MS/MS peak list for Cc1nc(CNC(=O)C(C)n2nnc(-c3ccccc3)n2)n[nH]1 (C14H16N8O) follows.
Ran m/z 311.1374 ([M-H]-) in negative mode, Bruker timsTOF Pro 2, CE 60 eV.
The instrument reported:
| m/z | rel. int. |
|---|---|
| 117.046 | 100 |
| 89.040 | 37 |
| 95.049 | 21 |
| 111.067 | 21 |
| 85.042 | 9 |
| 82.043 | 8 |
| 77.040 | 8 |
| 102.033 | 7 |
| 109.052 | 7 |
| 108.057 | 6 |
| 66.010 | 5 |
| 135.057 | 4 |
Collision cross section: 177.9
